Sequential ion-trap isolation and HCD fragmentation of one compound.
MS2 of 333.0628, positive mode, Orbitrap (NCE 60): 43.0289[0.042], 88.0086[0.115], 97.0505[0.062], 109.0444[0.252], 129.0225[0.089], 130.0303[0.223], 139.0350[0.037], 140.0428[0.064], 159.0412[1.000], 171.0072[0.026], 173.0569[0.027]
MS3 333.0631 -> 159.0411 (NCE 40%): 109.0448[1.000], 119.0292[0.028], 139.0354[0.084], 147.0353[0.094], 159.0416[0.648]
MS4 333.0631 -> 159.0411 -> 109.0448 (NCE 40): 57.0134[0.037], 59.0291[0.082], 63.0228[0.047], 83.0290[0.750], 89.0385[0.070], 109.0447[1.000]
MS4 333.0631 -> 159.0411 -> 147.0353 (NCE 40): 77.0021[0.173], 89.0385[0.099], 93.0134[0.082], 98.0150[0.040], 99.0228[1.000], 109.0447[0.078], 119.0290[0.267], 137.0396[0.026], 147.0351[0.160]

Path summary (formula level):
C12H12F3N4O2S+ -(C4H6N4O2S)-> C8H6F3+ -(CF2)-> C7H6F+
1. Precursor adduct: [M+H]+
2. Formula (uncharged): C12H11F3N4O2S
3. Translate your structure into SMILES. COC(=O)Nc1nc(SCc2cccc(C(F)(F)F)c2)n[nH]1
